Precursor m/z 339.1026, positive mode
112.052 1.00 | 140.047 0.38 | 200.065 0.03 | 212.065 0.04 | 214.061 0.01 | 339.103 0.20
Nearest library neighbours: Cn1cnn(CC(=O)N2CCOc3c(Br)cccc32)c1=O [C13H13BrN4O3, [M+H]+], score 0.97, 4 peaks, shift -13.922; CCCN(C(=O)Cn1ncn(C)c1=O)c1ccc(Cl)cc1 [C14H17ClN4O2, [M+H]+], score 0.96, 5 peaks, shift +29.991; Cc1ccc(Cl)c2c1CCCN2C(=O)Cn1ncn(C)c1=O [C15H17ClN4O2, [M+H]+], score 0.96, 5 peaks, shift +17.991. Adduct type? [M+H]+. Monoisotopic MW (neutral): 338.0946. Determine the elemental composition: C15H16ClFN4O2. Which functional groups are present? amide; benzene ring; aryl fluoride; aryl chloride. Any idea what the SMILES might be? Cc1c(F)cc(Cl)c2c1CCCN2C(=O)Cn1ncn(C)c1=O. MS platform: Bruker timsTOF Pro 2. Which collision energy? 20 eV. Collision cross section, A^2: 172.2.
